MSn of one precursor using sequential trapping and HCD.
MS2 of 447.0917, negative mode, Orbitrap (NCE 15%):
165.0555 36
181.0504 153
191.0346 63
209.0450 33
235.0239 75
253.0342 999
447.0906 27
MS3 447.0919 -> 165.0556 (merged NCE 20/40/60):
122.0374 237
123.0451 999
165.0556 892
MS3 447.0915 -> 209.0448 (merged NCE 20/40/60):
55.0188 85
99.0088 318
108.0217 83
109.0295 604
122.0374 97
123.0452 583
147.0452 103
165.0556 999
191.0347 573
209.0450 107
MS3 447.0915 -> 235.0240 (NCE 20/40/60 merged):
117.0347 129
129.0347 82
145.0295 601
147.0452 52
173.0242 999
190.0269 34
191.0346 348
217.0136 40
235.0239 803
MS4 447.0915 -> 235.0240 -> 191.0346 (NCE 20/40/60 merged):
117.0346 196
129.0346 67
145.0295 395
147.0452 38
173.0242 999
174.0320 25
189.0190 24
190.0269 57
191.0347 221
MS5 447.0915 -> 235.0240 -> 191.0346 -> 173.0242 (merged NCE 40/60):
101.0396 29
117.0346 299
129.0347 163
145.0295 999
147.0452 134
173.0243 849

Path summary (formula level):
C21H19O11- -(C12H10O8)-> C9H9O3-
C21H19O11- -(C11H10O6)-> C10H9O5-
C21H19O11- -(C10H12O5)-> C11H7O6- -(CO2)-> C10H7O4- -(H2O)-> C10H5O3-
- Which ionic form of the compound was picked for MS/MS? [M-H]-
- Deduce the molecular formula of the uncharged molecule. C21H20O11
- Likely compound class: Hydroxycinnamic acids and derivatives
- Which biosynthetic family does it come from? Shikimates and Phenylpropanoids > Phenylpropanoids (C6-C3)
- Annotation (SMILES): COc1ccc(C=CC(=O)OC(C(=O)O)C(O)(Cc2ccc(O)c(O)c2)C(=O)O)cc1O
- Compound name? Cimicifugic acid B
- Occurrence, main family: Ranunculaceae
